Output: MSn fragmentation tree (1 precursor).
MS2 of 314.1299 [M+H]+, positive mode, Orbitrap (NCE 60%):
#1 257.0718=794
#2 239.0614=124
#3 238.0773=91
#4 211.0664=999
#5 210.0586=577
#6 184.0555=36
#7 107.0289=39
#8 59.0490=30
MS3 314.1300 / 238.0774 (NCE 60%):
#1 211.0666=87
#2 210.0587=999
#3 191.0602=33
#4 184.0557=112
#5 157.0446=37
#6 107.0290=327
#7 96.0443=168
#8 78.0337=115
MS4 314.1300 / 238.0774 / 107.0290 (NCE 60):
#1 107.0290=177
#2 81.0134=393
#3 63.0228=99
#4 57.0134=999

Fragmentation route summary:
C17H17FN3O2+, minus C3H8O2 gives C14H9FN3+
Formula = C17H16FN3O2
Smiles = c1cc(F)ccc1-c1c(C(=O)NCCOC)nc2ccccn12
